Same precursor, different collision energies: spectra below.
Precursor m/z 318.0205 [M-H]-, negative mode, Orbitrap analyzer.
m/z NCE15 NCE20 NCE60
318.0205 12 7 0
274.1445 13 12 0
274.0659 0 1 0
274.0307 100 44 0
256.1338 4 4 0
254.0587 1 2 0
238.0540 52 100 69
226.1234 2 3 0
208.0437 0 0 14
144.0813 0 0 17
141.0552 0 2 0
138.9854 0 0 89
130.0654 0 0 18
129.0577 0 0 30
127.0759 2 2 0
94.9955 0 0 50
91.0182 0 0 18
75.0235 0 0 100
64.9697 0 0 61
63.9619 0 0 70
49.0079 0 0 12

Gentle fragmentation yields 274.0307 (C11H13ClNO3S-) as the main ion, while stronger fragmentation makes 75.0235 (C6H3-) the main ion.
{"fragments": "274.0307 C11H13ClNO3S-, 238.0540 C11H12NO3S-, 208.0437 C10H10NO2S-, 138.9854 C6H3O2S-, 91.0182 C6H3O-, 75.0235 C6H3-, 64.9697 HO2S-, 63.9619 O2S-", "formula": "C12H14ClNO5S", "smiles": "CC1(CNS(=O)(=O)c2ccc(C(=O)O)c(Cl)c2)COC1"}
